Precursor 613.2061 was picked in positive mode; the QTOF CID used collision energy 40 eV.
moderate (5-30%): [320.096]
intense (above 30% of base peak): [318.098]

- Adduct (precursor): [2M+Na]+
- Monoisotopic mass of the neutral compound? 295.1088
- Formula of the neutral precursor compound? C14H18ClN3O2
